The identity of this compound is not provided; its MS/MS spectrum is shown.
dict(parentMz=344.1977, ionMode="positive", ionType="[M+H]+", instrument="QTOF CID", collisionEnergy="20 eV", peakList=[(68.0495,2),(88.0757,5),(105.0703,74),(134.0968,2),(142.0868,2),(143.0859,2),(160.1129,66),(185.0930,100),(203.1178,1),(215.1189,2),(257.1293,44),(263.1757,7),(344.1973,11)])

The [M+H]+ assignment implies a neutral mass of 344.1977 - 1.0073 = 343.1904 Da.
At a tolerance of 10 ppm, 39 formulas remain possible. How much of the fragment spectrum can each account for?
C12H25N9OS +0.4 ppm, 96%
C16H26FN3O4 -0.9 ppm, 84%
C19H25N3O3 +2.4 ppm, 100%
C16H29N3O3S -7.4 ppm, 84%
Highest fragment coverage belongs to C19H25N3O3, which deviates by +2.4 ppm and has RDBE 9.
Key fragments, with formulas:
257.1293 C15H17N2O2+, loss of morpholine (C4H9NO)
185.0930 C8H13N2O3+, loss of C11H13N
160.1129 C11H14N+, loss of C8H12N2O3
105.0703 C8H9+, loss of C11H17N3O3
88.0757 C4H10NO+, loss of C15H16N2O2
Portions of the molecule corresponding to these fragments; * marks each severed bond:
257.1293 *C(=O)CCNC(=O)N(CC#C)Cc1ccc(C)cc1
185.0930 *C(=O)NCCC(=O)N1CCOCC1
160.1129 *N(CC#C)Cc1ccc(C)cc1
105.0703 *Cc1ccc(C)cc1
Top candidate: 3-[(4-methylphenyl)methyl]-1-[3-(morpholin-4-yl)-3-oxopropyl]-3-(prop-2-yn-1-yl)urea, C19H25N3O3, SMILES C#CCN(Cc1ccc(C)cc1)C(=O)NCCC(=O)N1CCOCC1
